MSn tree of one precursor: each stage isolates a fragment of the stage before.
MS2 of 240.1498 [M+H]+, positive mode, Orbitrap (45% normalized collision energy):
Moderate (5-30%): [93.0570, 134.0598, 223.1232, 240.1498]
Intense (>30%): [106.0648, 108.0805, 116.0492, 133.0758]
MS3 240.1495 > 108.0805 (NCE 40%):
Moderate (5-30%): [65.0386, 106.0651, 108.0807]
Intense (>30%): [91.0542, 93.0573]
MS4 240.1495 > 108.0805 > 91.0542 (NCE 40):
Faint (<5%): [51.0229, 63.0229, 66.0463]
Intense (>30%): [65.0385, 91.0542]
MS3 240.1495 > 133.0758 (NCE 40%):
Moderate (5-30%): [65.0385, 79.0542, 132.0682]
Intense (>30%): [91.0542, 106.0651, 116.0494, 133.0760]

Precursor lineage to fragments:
C15H18N3+ -(C8H8N2)-> C7H10N+ -(H3N)-> C7H7+
C15H18N3+ -(C7H9N)-> C8H9N2+
Q: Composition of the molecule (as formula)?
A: C15H17N3
Q: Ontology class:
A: Toluenes
Q: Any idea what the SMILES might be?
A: Cc1ccccc1N=C(N)Nc1ccccc1C
Q: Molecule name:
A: 1,3-Di-o-tolylguanidine
